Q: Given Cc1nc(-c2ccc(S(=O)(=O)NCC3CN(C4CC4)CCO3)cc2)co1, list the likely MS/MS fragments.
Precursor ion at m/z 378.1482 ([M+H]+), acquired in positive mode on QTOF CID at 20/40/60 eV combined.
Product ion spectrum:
378.149 = 999 "C18H24N3O4S+", 222.022 = 74 "C10H8NO3S+", 186.067 = 54, 174.056 = 46, 158.061 = 429 "C10H8NO+", 146.061 = 36 "C9H8NO+", 140.108 = 106 "C8H14NO+", 128.108 = 53 "C7H14NO+", 126.092 = 102 "C7H12NO+", 114.092 = 40 "C6H12NO+", 110.097 = 42 "C7H12N+", 89.039 = 77
CCS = 196.8
